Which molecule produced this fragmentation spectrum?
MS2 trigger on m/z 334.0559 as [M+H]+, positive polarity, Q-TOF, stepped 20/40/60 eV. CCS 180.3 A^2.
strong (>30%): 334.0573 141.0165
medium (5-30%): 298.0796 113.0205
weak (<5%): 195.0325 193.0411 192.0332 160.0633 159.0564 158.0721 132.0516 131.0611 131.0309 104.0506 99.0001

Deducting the [M+H]+ adduct from the precursor gives 334.0559 - 1.0073 = 333.0486 Da.
Of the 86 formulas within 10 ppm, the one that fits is C16H10ClF2N3O (+1.7 ppm, RDBE 12).
Formulas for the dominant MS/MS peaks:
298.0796 C16H10F2N3O+, loss of hydrogen chloride (ClH)
141.0165 C7H3F2O+, loss of C9H8ClN3
113.0205 C6H3F2+, loss of C10H8ClN3O
Bond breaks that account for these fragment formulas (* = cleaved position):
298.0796 *c1ccc(NC(=O)c2cc(F)cc(F)c2)c(-n2cccn2)c1
141.0165 *C(=O)c1cc(F)cc(F)c1
113.0205 *c1cc(F)cc(F)c1
Conclusion: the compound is O=C(Nc1ccc(Cl)cc1-n1cccn1)c1cc(F)cc(F)c1, formula C16H10ClF2N3O.
